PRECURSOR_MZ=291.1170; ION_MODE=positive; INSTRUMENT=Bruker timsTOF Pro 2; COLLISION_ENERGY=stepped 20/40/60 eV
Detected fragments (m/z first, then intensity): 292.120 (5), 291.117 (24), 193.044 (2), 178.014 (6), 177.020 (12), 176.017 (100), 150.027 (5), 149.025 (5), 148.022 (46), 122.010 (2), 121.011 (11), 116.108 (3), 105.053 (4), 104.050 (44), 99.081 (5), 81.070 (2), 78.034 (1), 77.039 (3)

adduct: [M+H]+
formula: C15H18N2O2S
smiles: CC(NC(=O)c1sccc1-n1cccc1)C1CCCO1
